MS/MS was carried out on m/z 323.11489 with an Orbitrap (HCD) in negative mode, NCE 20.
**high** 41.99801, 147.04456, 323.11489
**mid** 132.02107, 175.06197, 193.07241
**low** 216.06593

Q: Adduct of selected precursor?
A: [M-H]-
Q: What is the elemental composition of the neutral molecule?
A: C17H16N4O3
Q: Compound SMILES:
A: COc1cccc2cc(C(=O)NC3CN(c4cnccn4)C3)oc12
